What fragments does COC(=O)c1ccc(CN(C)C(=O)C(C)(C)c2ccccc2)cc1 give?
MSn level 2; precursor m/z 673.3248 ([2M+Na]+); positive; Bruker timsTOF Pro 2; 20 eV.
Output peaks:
# TALL, > 30 %
348.155
# MEDIUM, 5–30 %
70.067, 134.035, 183.100
Collision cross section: 242.3
